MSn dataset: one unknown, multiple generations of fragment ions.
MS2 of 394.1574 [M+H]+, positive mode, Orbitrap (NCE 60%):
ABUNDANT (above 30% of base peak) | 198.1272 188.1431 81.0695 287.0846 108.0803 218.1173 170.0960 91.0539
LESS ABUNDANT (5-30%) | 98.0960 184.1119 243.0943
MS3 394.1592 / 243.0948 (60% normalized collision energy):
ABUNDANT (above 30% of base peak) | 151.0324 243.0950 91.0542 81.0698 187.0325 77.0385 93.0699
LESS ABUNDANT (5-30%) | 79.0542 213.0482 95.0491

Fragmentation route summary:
C22H24N3O2S+, minus C8H9NO2 gives C14H15N2S+
1. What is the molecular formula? C22H23N3O2S
2. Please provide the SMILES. Cc1cccc(NC2=NC(=S)N(c3cccc(C(=O)O)c3)C23CCCCC3)c1
